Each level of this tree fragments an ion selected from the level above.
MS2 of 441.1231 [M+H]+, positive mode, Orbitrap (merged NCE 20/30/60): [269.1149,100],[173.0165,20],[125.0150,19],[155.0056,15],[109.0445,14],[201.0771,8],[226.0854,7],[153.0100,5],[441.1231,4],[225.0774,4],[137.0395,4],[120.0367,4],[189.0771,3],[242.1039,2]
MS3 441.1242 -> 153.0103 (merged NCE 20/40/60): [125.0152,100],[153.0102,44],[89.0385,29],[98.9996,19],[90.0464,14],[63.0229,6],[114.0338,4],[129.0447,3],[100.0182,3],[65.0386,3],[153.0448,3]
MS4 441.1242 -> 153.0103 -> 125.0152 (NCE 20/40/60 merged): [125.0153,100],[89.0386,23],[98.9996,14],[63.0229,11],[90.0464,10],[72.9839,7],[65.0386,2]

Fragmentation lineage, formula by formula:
C21H19ClFN6O2+ -(C13H13FN6O)-> C8H6ClO+ -(CO)-> C7H6Cl+
Question: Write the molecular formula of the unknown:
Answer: C21H18ClFN6O2
Question: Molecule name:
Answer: Ravoxertinib
Question: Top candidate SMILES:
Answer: Cn1nccc1Nc1nccc(-c2ccn(C(CO)c3ccc(Cl)c(F)c3)c(=O)c2)n1
